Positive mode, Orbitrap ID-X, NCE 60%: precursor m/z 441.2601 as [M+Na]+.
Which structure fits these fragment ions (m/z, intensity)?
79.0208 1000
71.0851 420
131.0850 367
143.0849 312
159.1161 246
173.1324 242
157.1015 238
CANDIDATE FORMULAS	C15H36F2N6O5 (-1.5 ppm), C19H31FN10 (-2.0 ppm), C25H38O5 (-2.5 ppm); 21 CHNOPSFCl formulas within 5 ppm
FORMULA	C25H38O5
CLASS	Organoheterocyclic compounds / Lactones
NP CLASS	Polyketides / Cyclic polyketides
SMILES	CCC(C)(C)C(=O)OC1CC(C)C=C2C=CC(C)C(CCC3CC(O)CC(=O)O3)C21
NAME	simvastatin
